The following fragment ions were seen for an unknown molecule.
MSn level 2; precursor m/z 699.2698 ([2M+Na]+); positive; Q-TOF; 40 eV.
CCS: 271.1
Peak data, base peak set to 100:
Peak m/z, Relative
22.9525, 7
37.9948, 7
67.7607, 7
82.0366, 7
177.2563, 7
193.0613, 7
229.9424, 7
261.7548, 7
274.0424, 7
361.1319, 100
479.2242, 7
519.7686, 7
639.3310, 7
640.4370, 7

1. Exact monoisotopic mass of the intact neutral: 338.1397
2. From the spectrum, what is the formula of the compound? C17H23ClN2O3
3. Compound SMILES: CCOc1cc(Cl)ccc1C(=O)N1CCC(N2CCOCC2)C1
